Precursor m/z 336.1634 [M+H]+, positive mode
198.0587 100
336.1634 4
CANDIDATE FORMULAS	C18H23ClFN3 (-1.0 ppm), C16H19F2N5O (+1.1 ppm), C12H24F3NO6 (+1.6 ppm), C13H26ClN5OS (+4.4 ppm); 17 CHNOPSFCl formulas within 5 ppm
FORMULA	C16H19F2N5O
PRECURSOR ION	C16H20F2N5O+
SMILES	FC(F)c1nnc2ccc(N3CC4(CCOCC4)C3C3CC3)nn12
INSTRUMENT	Orbitrap ID-X
COLLISION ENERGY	NCE 30%
